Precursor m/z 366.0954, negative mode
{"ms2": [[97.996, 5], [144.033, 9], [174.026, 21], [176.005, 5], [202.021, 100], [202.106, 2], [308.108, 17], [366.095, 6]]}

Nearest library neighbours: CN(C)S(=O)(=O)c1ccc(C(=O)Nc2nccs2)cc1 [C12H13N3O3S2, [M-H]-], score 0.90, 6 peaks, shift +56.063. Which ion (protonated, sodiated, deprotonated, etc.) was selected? [M-H]-. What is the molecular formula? C16H21N3O3S2. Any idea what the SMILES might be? s1ccnc1NC(=O)c1ccc(S(=O)(=O)N(CCC)CCC)cc1. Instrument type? Bruker timsTOF Pro 2. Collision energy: 40 eV. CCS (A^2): 192.1.
